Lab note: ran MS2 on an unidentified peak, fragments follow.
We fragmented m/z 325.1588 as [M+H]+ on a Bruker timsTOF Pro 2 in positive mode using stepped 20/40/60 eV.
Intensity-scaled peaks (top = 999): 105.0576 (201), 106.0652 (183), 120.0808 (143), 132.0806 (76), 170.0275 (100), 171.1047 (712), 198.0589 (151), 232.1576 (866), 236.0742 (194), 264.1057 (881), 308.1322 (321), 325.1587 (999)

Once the [M+H]+ adduct is accounted for, M = 325.1588 - 1.0073 = 324.1515 Da.
Neutral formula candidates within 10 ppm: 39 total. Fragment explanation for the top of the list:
C14H18F2N6O +1.6 ppm, 100%
C16H24N2O3S +2.3 ppm, 100%
C10H25N6O2PS +5.5 ppm, 90%
C9H21FN8O2S +7.1 ppm, 90%
C14H18F2N6O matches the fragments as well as C16H24N2O3S; still, the formula is C16H24N2O3S (+2.3 ppm, RDBE 6).
Main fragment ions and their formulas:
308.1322 C16H22NO3S+, loss of ammonia (H3N)
264.1057 C14H18NO2S+, loss of C2H7NO
232.1576 C14H20N2O+, loss of C2H5O2S
171.1047 C12H13N+, loss of C4H12NO3S
105.0576 C7H7N+, loss of C9H18NO3S
Q: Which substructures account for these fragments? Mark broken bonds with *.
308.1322 *C(=O)CCC1CCCN(c2ccc(S(=O)(=O)CC)cc2)C1
264.1057 *CC1CCCN(c2ccc(S(=O)(=O)CC)cc2)C1
232.1576 *c1ccc(N2CCCC(CCC(N)=O)C2)cc1
171.1047 *CC1CCCN(c2ccc(*)cc2)C1
Pretty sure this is CCS(=O)(=O)c1ccc(N2CCCC(CCC(N)=O)C2)cc1 - formula checks out as C16H24N2O3S.
